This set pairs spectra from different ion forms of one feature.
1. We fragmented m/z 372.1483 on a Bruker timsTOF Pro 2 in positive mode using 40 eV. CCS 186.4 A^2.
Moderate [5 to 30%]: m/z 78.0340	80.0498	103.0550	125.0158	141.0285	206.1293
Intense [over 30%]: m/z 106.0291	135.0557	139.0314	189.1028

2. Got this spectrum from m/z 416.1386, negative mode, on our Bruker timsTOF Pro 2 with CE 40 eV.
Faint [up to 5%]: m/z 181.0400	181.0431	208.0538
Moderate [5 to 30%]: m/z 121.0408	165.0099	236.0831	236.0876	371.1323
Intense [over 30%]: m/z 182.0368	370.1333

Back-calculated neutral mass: 371.1410 from 372.1483 as [M+H]+, 371.1404 from 416.1386 as [M+HCOO]-.
Question: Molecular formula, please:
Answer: C20H22ClN3O2
Question: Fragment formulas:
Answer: from the [M+H]+ precursor, 206.1293 C11H16N3O+; 189.1028 C11H13N2O+; 139.0314 C8H8Cl+; 135.0557 C7H7N2O+; 106.0291 C6H4NO+
Question: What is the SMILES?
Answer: O=C(CCc1cccc(Cl)c1)NC1CCN(C(=O)c2ccncc2)CC1
